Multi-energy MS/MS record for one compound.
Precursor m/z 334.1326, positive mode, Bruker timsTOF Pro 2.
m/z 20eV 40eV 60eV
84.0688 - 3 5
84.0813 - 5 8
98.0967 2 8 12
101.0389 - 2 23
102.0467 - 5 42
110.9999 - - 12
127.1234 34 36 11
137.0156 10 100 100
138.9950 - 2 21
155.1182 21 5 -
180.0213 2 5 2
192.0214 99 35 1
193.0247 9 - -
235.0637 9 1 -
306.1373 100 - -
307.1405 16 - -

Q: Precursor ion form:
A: [M+H]+
Q: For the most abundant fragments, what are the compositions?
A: 306.1373 C16H21ClN3O+, 192.0214 C10H7ClNO+, 155.1182 C8H15N2O+, 127.1234 C7H15N2+, 110.9999 C6H4Cl+, 98.0967 C6H12N+
Q: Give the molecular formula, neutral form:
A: C17H20ClN3O2
Q: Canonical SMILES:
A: CC(C)C1C(=O)NCCN1Cc1ncc(-c2cccc(Cl)c2)o1
